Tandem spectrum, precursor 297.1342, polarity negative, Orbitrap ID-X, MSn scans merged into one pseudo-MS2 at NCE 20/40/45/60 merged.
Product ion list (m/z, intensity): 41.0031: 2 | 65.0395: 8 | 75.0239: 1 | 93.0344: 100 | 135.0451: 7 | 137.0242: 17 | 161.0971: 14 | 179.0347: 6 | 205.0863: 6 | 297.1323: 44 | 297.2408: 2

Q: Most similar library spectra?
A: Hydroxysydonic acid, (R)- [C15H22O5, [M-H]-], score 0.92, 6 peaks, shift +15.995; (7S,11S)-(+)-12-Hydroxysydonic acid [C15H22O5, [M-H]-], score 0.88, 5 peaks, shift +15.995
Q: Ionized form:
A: [M-H]-
Q: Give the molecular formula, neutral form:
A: C15H22O6
Q: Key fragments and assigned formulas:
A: 205.0863 C12H13O3-; 179.0347 C9H7O4-; 161.0971 C11H13O-; 137.0242 C7H5O3-; 135.0451 C8H7O2-; 93.0344 C6H5O-; 65.0395 C5H5-
Q: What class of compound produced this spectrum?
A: Sesquiterpenoids
Q: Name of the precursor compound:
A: 3-hydroxy-4-(2,6,7-trihydroxy-6-methylheptan-2-yl)benzoic acid
Q: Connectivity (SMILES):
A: CC(O)(CO)CCCC(C)(O)c1ccc(C(=O)O)cc1O
